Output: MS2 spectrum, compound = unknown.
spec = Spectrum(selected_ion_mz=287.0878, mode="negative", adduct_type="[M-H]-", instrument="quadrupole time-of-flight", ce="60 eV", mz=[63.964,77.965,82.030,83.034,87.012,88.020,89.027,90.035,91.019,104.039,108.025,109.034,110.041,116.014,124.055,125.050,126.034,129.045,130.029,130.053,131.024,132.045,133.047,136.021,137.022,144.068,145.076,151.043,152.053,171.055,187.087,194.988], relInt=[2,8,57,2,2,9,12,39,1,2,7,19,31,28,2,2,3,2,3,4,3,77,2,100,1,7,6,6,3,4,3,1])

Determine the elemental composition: C12H17FN2O3S. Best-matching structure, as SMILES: CC(=O)Nc1ccc(F)c(S(=O)(=O)NC(C)(C)C)c1.
